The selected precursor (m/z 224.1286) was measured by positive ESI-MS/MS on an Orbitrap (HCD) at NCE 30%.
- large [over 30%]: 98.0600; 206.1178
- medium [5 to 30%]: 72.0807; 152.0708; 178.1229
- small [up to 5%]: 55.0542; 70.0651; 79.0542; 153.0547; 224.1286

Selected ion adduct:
[M+H]+
Which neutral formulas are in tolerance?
C12H17NO3 (+2.2 ppm), C9H18FNO4 (-3.0 ppm), C10H19F2NS (+3.1 ppm)
Deduce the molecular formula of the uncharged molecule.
C12H17NO3
Q: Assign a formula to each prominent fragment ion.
206.1178 C12H16NO2+; 178.1229 C11H16NO+; 152.0708 C8H10NO2+; 98.0600 C5H8NO+; 72.0807 C4H10N+
Compound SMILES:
C1CCN(C(=O)C2CC=CCC2C(=O)O)C1
